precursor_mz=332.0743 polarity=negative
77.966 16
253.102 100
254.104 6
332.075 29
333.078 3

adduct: [M-H]-
formula: C12H19N3O4S2
groups: sulfonamide; benzene ring; piperidine
name: 4-(4-methylbenzenesulfonamido)piperidine-1-sulfonamide
smiles: Cc1ccc(S(=O)(=O)NC2CCN(S(N)(=O)=O)CC2)cc1
instrument: Bruker timsTOF Pro 2
collision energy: 20 eV
ccs: 173.8
